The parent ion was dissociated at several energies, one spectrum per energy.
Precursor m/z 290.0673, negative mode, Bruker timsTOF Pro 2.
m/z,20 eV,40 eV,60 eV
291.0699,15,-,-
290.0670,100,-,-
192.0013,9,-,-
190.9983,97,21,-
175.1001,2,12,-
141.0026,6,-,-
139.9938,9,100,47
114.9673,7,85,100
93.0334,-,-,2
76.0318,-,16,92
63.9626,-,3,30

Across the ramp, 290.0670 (C12H14F2NO3S-) is the base peak at the low end and 114.9673 (CHF2O2S-) at the high end.
Question: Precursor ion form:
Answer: [M-H]-
Question: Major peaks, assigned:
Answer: 190.9983 C7H5F2O2S-; 175.1001 C11H13NO-; 139.9938 C6H4O2S-; 114.9673 CHF2O2S-; 76.0318 C6H4-; 63.9626 O2S-
Question: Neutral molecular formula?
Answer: C12H15F2NO3S
Question: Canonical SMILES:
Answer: CC(C)(C)NC(=O)c1ccc(S(=O)(=O)C(F)F)cc1
